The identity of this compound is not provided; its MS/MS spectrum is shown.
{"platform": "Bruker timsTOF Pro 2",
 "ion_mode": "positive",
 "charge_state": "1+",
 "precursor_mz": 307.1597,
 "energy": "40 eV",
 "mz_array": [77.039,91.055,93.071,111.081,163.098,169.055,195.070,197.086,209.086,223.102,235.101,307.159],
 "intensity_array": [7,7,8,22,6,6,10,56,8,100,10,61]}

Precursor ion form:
[M+H]+
Provide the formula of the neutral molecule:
C15H22N4OS
Substance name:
N-{2-oxabicyclo[4.2.0]octan-7-yl}-6-(thiomorpholin-4-yl)pyrimidin-4-amine
Structure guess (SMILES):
c1nc(NC2CC3OCCCC23)cc(N2CCSCC2)n1
